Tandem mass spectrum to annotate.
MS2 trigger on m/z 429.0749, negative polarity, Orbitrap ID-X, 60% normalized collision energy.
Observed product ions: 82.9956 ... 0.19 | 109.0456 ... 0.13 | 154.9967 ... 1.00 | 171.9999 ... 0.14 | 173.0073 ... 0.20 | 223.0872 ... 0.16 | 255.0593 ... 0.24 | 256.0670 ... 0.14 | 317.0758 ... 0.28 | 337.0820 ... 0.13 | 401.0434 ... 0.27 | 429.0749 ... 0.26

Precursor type [M-H]-; M(neutral) = 429.0749 + 1.0073 = 430.0822 Da.
Elemental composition C21H19FN2O3S2 (+0.1 ppm, RDBE 13), picked from 162 formulas within 5 ppm.
Taking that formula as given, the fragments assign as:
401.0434 C19H14FN2O3S2-, loss of ethylene (C2H4)
256.0670 C14H12N2OS-, loss of C7H6FO2S
255.0593 C14H11N2OS-, loss of C7H7FO2S
173.0073 C7H6FO2S-, loss of C14H12N2OS
171.9999 C7H5FO2S-, loss of C14H13N2OS
154.9967 C7H4FOS-, loss of C14H14N2O2S
109.0456 C7H6F-, loss of C14H12N2O3S2
82.9956 C4H3S-, loss of C17H15FN2O3S
The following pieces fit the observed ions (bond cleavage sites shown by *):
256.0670 *Nc1ccc2c(c1)N(C(=O)c1cccs1)CCC2
255.0593 *Nc1ccc2c(c1)N(C(=O)c1cccs1)CCC2
173.0073 *S(=O)(=O)c1ccc(F)cc1C
171.9999 *S(=O)(=O)c1ccc(F)cc1C
Identified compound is 4-fluoro-2-methyl-N-[1-(thiophene-2-carbonyl)-1,2,3,4-tetrahydroquinolin-7-yl]benzene-1-sulfonamide; C21H19FN2O3S2; Cc1cc(F)ccc1S(=O)(=O)Nc1ccc2c(c1)N(C(=O)c1cccs1)CCC2
Be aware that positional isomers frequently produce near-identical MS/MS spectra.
